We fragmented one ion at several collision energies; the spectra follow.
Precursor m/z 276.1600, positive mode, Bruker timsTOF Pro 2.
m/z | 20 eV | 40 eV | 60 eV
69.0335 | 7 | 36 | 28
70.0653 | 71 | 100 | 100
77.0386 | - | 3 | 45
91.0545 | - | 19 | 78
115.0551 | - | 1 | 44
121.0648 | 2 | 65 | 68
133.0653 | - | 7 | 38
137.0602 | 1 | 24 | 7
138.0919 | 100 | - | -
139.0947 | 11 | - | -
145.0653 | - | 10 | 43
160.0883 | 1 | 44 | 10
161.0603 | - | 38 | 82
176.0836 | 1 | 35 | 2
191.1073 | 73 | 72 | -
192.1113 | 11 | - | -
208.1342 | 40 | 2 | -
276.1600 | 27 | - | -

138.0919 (C8H12NO+) is most intense at low collision energy but is overtaken by 70.0653 (C4H8N+) at high collision energy.
1. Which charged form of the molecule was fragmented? [M+H]+
2. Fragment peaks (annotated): 208.1342 C12H18NO2+; 191.1073 C12H15O2+; 176.0836 C11H12O2+; 161.0603 C10H9O2+; 160.0883 C11H12O+; 145.0653 C10H9O+; 138.0919 C8H12NO+; 137.0602 C8H9O2+
3. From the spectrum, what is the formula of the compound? C16H21NO3
4. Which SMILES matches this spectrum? COc1ccc(OC)c(C2CCCN2C(=O)C2CC2)c1
